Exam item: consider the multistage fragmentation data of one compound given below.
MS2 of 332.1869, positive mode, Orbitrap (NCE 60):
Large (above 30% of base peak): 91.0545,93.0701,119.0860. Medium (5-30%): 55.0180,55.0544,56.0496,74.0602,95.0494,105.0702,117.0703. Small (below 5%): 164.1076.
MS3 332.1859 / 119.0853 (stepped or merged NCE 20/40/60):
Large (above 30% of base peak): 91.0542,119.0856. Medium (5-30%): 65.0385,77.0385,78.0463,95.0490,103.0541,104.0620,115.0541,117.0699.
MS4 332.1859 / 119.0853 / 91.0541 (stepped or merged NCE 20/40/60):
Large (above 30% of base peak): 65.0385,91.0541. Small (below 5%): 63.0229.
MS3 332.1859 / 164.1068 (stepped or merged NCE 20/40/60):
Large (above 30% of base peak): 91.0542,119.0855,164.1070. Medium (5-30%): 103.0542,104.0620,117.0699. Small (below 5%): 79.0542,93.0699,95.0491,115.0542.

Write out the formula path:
C19H26NO4+, minus C10H15NO4 gives C9H11+, minus C2H4 gives C7H7+
C19H26NO4+, minus C9H12O3 gives C10H14NO+
Question: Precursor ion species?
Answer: [M+H]+
Question: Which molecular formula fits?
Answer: C19H25NO4
Question: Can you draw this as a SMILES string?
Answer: CCc1ccccc1CC(=O)NC1CCOC2(C1)CC(C(=O)O)C2
